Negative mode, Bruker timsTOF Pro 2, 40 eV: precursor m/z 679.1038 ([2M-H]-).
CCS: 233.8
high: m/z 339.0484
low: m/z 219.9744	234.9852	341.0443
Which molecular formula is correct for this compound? C14H16N2O4S2. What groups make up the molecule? sulfonamide, benzene ring. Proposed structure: c1cc(CNS(=O)(=O)c2cccc(S(N)(=O)=O)c2)ccc1C.
